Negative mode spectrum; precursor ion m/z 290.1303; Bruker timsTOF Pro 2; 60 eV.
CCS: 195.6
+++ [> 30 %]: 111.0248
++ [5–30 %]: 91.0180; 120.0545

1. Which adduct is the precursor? [M-H]-
2. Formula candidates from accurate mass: C15H18FN3O2 (-2.5 ppm), C7H20ClF2N7O (-3.5 ppm), C17H22ClNO (-4.9 ppm), C11H14FN9 (+6.7 ppm), C14H23ClFNO2 (-8.8 ppm); 20 CHNOPSFCl formulas within 10 ppm
3. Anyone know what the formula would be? C15H18FN3O2
4. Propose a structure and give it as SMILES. CCc1cc(C(=O)NC(C)COc2ccc(F)cc2)[nH]n1
5. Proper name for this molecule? 3-ethyl-N-[1-(4-fluorophenoxy)propan-2-yl]-1H-pyrazole-5-carboxamide
